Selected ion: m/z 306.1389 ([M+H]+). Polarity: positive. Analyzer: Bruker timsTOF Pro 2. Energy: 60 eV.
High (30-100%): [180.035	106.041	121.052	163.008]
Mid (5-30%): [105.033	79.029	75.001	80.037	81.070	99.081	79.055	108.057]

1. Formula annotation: C14H19N5OS
2. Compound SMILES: c1nccnc1-c1nnc(SCC2CCOCC2)n1CC
3. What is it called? 2-(4-ethyl-5-{[(oxan-4-yl)methyl]sulfanyl}-4H-1,2,4-triazol-3-yl)pyrazine
